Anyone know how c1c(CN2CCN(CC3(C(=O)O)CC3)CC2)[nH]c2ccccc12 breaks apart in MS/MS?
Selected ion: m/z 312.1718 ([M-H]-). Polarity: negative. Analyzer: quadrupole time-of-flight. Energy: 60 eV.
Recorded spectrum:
|| mz || int ||
|| 83.061 || 12 ||
|| 85.077 || 7 ||
|| 116.050 || 11 ||
|| 129.058 || 100 ||
|| 141.046 || 7 ||
|| 183.114 || 24 ||
Collision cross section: 174.8
